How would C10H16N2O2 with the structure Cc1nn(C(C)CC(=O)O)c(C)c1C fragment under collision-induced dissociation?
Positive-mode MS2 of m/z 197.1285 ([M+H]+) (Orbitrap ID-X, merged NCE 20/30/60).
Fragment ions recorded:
[41.0385: 4, 42.0337: 4, 43.0177: 8, 45.0333: 6, 55.0540: 7, 69.0333: 18, 70.0648: 10, 86.0032: 5, 87.0439: 3, 97.0757: 5, 111.0914: 100, 137.1072: 18, 151.1229: 26, 179.1176: 30, 197.1281: 77]
